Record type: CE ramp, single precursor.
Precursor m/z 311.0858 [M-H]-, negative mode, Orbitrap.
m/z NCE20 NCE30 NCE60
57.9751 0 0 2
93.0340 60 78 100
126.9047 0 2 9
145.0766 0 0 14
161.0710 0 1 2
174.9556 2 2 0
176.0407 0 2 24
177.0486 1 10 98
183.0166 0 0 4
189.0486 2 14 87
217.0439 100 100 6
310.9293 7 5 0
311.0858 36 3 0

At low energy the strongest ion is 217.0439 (C11H9N2OS-), but at high energy 93.0340 (C6H5O-) outgrows it.
Can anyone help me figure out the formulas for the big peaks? 217.0439 C11H9N2OS-, 189.0486 C10H9N2S-, 177.0486 C9H9N2S-, 176.0407 C9H8N2S-, 145.0766 C9H9N2-, 93.0340 C6H5O-
Candidate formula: C17H16N2O2S
SMILES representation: Cc1cc2nc(SCC(=O)c3ccc(O)cc3)[nH]c2cc1C
Record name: 2-[(5,6-dimethyl-1H-benzimidazol-2-yl)sulfanyl]-1-(4-hydroxyphenyl)ethanone
